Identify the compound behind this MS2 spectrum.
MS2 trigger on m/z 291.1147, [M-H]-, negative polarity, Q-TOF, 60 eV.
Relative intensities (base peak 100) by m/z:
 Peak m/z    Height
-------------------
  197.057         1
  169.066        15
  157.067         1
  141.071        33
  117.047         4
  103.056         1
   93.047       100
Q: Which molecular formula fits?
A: C18H16N2O2
Q: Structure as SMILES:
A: O=C(Cc1coc2cc3c(cc12)CCC3)Nc1cccnc1
Q: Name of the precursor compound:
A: 2-{5H,6H,7H-indeno[5,6-b]furan-3-yl}-N-(pyridin-3-yl)acetamide
